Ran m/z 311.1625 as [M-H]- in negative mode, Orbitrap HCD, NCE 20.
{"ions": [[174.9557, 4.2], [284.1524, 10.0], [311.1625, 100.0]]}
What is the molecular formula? C16H20N6O
Identify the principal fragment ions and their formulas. 284.1524 C15H18N5O-
Which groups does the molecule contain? amide, piperidine, pyrazole, pyrimidine
Annotated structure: O=C(Nc1cnn(-c2ncncc2N2CCCCC2)c1)C1CC1
Chemical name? N-{1-[5-(PIPERIDIN-1-YL)PYRIMIDIN-4-YL]-1H-PYRAZOL-4-YL}CYCLOPROPANECARBOXAMIDE
